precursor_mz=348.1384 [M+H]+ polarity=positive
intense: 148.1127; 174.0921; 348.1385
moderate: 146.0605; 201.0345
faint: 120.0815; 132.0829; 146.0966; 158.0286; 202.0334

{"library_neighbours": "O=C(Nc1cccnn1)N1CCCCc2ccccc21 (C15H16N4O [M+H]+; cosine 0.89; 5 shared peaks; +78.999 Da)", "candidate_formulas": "C17H21N3O3S (+2.2 ppm), C19H22ClNO3 (+6.6 ppm), C10H18FN9O2S (+6.6 ppm); 72 CHNOPSFCl formulas within 10 ppm", "formula": "C17H21N3O3S", "fragments": "174.0921 C11H12NO+, 148.1127 C10H14N+, 146.0605 C9H8NO+", "name": "2,4-dimethyl-5-(7-methyl-1,2,3,4-tetrahydroquinoline-1-carbonyl)-1H-pyrrole-3-sulfonamide", "smiles": "c1cc(C)cc2c1CCCN2C(=O)c1[nH]c(C)c(S(N)(=O)=O)c1C", "instrument": "Bruker timsTOF Pro 2", "collision_energy": "20 eV", "ccs": "181.9"}
